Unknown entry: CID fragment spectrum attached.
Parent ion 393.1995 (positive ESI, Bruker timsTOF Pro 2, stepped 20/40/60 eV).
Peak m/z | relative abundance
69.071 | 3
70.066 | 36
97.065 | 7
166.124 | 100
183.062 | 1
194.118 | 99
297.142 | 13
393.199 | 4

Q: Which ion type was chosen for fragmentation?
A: [M+H]+
Q: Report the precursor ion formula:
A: C21H27F2N2O3+
Q: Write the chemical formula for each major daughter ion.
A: 297.142 C15H19F2N2O2+, 97.065 C6H9O+, 70.066 C4H8N+
Q: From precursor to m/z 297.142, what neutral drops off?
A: C6H8O
Q: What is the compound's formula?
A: C21H26F2N2O3
Q: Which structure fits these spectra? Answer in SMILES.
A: c1(OC(F)F)ccc(C2CC2NC(=O)C2CCCN2C(=O)C2CCCC2)cc1
